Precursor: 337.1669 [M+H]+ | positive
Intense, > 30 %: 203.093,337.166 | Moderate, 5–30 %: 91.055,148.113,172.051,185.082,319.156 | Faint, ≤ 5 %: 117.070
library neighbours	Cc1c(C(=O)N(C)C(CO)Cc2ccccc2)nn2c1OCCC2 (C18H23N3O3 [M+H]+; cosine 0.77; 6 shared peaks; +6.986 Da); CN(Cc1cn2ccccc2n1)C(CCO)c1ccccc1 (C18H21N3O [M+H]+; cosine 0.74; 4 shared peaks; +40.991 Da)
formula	C19H20N4O2
fragments	319.156 C19H19N4O+; 203.093 C10H11N4O+; 172.051 C9H6N3O+; 148.113 C10H14N+; 91.055 C7H7+
neutral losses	H2O (water) to 319.156
diagnostic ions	91.055 = benzyl/tropylium
groups	amide, alcohol, benzene ring
smiles	CN(C(=O)c1ncn(-c2ccccc2)n1)C(CO)Cc1ccccc1
name	N-(1-hydroxy-3-phenylpropan-2-yl)-N-methyl-1-phenyl-1H-1,2,4-triazole-3-carboxamide
instrument	Bruker timsTOF Pro 2
collision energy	20 eV
